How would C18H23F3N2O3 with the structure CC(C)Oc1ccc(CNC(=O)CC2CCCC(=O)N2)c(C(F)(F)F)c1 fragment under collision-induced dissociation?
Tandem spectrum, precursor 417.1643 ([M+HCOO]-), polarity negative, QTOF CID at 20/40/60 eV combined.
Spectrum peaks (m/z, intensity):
149.0282	23
171.0325	2
172.0399	4
234.0930	4
240.0895	3
268.0850	7
311.1404	2
371.1591	100
CCS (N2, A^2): 198.0
